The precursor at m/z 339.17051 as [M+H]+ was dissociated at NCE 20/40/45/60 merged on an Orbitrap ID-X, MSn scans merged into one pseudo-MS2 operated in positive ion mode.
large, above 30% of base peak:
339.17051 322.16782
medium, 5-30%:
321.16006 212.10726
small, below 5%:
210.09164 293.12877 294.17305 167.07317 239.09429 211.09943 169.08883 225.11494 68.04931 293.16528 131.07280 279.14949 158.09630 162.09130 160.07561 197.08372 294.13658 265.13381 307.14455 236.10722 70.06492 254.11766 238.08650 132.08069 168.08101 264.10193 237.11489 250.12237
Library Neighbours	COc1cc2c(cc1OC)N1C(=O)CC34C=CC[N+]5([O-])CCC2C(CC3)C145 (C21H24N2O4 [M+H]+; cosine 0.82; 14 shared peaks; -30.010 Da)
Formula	C20H22N2O3
Precursor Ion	C20H23N2O3+
Neutral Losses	H2O (water) to 321.16006
Class	Quinolizines
Smiles	COc1ccc2c(c1)N1C(=O)CC34C=CC[N+]5([O-])CCC2C(CC3)C145
